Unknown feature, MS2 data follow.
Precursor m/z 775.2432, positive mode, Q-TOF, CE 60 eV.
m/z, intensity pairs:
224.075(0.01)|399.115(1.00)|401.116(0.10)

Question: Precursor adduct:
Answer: [2M+Na]+
Question: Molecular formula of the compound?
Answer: C19H21FN2O3S
Question: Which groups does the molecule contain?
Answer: amide; sulfonamide; benzene ring; piperidine; aryl fluoride
Question: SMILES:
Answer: c1ccc(CNC(=O)C2CCCN(S(=O)(=O)c3ccccc3)C2)cc1F
Question: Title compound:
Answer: 1-(benzenesulfonyl)-N-[(3-fluorophenyl)methyl]piperidine-3-carboxamide
